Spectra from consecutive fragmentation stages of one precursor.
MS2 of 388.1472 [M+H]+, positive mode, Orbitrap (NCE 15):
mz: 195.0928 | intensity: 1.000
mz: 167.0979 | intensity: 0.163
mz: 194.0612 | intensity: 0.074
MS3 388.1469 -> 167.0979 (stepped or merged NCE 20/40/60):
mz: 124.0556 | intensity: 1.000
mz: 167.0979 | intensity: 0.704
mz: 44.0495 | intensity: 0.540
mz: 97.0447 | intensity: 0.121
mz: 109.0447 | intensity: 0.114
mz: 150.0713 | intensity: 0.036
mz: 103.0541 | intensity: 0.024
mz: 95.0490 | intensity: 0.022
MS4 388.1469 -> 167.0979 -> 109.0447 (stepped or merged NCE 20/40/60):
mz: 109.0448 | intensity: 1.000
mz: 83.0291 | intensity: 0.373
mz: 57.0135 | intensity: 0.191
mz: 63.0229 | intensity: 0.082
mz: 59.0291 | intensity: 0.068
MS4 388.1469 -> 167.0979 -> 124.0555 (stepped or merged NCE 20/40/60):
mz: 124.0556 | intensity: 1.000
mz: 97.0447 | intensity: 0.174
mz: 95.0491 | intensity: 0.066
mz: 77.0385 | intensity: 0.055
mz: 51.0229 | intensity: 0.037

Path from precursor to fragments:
C20H20F2N3O3+ -(C11H8FNO3)-> C9H12FN2+ -(C2H6N2)-> C7H6F+
C20H20F2N3O3+ -(C11H8FNO3)-> C9H12FN2+ -(C2H5N)-> C7H7FN+
Formula: C20H19F2N3O3
Smiles: O=C(Cc1cccc(F)c1)NCC(=O)N1CCNC(=O)C1c1ccccc1F
